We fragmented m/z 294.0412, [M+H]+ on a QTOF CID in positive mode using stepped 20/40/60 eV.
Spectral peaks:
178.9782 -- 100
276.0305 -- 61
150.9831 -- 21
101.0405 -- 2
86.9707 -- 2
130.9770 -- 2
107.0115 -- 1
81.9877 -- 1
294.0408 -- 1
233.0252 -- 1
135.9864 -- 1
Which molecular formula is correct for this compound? C11H10F3NO3S
Compound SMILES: O=C(NCC1(C(=O)O)CC1)c1cscc1C(F)(F)F
